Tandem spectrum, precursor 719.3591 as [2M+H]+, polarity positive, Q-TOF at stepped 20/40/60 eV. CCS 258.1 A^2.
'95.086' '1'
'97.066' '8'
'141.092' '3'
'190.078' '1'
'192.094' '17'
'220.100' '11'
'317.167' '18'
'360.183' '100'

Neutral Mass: 359.1758
Formula: C18H22FN5O2
Precursor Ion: C36H45F2N10O4+
Fragments: 360.183 C18H23FN5O2+; 141.092 C8H13O2+; 97.066 C6H9O+
Smiles: O=C(CCC1CCCOC1)Nc1cc(-n2nnnc2C2CC2)ccc1F
